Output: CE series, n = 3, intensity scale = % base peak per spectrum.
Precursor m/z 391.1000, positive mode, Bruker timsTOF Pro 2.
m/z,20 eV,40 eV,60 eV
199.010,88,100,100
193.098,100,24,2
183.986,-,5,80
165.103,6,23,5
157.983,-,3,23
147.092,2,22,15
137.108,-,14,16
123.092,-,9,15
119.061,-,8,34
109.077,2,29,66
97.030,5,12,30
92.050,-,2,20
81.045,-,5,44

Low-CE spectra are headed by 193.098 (C10H13N2O2+); high-CE spectra are headed by 199.010 (C8H8ClN2S+).
adduct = [M+H]+
fragments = 199.010 C8H8ClN2S+, 193.098 C10H13N2O2+, 183.986 C10H2NOS+, 165.103 C9H13N2O+, 147.092 C9H11N2+, 137.108 C8H13N2+, 123.092 C7H11N2+, 119.061 C7H7N2+
formula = C18H19ClN4O2S
smiles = N(C)(C(=O)C1CCOC1c1cnn(CC)c1)c1nc2cccc(Cl)c2s1
